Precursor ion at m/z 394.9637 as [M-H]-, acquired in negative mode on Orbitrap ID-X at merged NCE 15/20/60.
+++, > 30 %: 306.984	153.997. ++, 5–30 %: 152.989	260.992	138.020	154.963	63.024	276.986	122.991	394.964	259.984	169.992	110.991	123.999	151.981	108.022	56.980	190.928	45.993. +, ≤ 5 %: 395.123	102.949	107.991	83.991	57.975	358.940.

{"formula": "C14H8N2O8S2", "fragments": "306.984 C12H7N2O4S2-, 153.997 C6H4NO2S-, 152.989 C6H3NO2S-", "rdbe": "12", "smiles": "O=C(O)c1cc(SSc2ccc([N+](=O)[O-])c(C(=O)O)c2)ccc1[N+](=O)[O-]"}
